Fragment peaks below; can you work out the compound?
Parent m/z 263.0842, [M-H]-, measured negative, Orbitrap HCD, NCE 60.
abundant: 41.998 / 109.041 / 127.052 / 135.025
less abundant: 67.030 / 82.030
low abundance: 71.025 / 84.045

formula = C13H13FN2O3
smiles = O=C1CCC(NC(=O)Cc2ccc(F)cc2)C(=O)N1
